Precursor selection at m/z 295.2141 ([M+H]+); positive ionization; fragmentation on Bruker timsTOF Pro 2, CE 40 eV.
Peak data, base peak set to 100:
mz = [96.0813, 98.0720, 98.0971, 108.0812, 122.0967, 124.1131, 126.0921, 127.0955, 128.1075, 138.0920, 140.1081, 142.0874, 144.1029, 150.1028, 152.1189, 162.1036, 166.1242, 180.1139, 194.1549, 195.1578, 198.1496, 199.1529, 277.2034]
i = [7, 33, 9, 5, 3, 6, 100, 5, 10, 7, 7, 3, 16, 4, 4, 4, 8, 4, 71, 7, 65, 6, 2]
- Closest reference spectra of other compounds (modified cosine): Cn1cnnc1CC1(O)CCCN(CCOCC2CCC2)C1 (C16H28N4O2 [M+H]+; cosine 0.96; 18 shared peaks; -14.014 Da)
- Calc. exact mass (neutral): 294.2056
- Best-fit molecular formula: C15H26N4O2
- Give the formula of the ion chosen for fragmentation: C15H27N4O2+
- What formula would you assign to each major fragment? 198.1496 C11H20NO2+, 194.1549 C12H20NO+, 166.1242 C10H16NO+, 144.1029 C7H14NO2+, 128.1075 C7H14NO+, 126.0921 C7H12NO+, 98.0971 C6H12N+, 98.0720 C4H8N3+
- Structure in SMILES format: Cn1cnnc1CC1(O)CCCN(CCOC2CCC2)C1
